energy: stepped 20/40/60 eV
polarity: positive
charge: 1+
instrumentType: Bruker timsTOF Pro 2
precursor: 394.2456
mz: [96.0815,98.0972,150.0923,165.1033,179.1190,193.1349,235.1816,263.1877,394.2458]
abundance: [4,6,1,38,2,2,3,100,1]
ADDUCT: [M+H]+
FORMULA: C19H31N5O4
FRAGMENTS: 263.1877 C14H23N4O+, 165.1033 C9H13N2O+, 98.0972 C6H12N+
SMILES: CC(C)CCn1cc(C(=O)N2CCCCC2COC(=O)N2CCOCC2)nn1
NAME: {1-[1-(3-methylbutyl)-1H-1,2,3-triazole-4-carbonyl]piperidin-2-yl}methyl morpholine-4-carboxylate
